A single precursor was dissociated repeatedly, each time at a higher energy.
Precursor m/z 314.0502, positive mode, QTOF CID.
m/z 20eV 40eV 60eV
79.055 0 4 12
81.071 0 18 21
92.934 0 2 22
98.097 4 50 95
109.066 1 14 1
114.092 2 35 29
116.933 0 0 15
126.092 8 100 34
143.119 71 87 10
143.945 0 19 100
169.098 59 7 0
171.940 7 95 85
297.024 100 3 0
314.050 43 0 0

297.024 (C12H14BrN2O2+) dominates at low energy and 143.945 (C4H3BrN+) at high energy.
Adduct	[M+H]+
Formula	C12H16BrN3O2
Smiles	CC1CCC(C(N)=O)CN1C(=O)c1cc(Br)c[nH]1
Name	1-(4-bromo-1H-pyrrole-2-carbonyl)-6-methylpiperidine-3-carboxamide
